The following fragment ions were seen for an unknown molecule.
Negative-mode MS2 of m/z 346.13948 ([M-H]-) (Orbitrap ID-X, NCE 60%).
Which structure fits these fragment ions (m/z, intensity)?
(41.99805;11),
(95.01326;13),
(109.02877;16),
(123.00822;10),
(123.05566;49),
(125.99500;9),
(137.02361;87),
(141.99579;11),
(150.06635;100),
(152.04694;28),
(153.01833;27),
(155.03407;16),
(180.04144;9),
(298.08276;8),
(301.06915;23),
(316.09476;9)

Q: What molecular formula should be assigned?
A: C17H21N3O5
Q: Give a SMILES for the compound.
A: COc1cc(C(=O)NCc2nc(=O)c(C)c(C)[nH]2)cc(OC)c1OC
